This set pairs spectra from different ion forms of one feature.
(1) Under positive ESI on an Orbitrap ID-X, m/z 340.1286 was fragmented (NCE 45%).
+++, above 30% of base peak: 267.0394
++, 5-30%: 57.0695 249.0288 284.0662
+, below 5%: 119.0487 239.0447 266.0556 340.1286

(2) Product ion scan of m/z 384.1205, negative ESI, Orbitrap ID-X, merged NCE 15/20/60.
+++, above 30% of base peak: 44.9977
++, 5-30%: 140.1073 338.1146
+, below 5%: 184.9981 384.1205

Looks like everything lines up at 339.1213 from 340.1286 as [M+H]+, 339.1223 from 384.1205 as [M+HCOO]- neutral.
Molecular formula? C16H19F2N3OS. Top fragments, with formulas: from the [M+HCOO]- precursor, 338.1146 C16H18F2N3OS-. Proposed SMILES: n1c(N2CCC(C(=O)NC(C)(C)C)C2)sc2cc(F)cc(F)c12. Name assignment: N-tert-butyl-1-(4,6-difluoro-1,3-benzothiazol-2-yl)pyrrolidine-3-carboxamide.
